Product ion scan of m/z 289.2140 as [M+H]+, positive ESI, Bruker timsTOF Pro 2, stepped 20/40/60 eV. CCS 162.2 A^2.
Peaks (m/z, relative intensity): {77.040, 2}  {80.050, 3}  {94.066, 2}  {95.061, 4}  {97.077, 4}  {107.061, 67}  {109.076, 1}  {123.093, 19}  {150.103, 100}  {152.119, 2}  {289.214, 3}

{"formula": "C15H24N6", "smiles": "C(C)n1ccnc1C(C)NCc1cnn2c1CN(C)CC2"}
